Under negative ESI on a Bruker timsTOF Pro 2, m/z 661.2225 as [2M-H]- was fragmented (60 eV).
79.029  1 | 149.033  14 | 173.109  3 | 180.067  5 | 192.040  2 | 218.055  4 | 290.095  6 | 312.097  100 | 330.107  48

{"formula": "C14H16F3N3O3", "smiles": "C1(C(=O)O)CC2CC(NC(=O)c3[nH]nc(C(F)(F)F)c3C)C2C1"}
